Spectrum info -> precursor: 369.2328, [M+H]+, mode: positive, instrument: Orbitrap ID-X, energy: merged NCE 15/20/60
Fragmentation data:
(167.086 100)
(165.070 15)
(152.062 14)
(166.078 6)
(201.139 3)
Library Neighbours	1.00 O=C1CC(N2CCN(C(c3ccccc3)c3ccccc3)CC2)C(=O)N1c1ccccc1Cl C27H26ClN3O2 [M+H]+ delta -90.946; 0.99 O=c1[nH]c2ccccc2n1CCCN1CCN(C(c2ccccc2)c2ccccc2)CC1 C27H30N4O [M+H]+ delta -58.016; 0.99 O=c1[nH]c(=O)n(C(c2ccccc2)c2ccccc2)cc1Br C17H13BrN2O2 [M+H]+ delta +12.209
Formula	C26H28N2
Class	Benzene and substituted derivatives / Diphenylmethanes
Smiles	c1ccccc1C=CCN1CCN(C(c2ccccc2)c2ccccc2)CC1
Name	cinnarizine
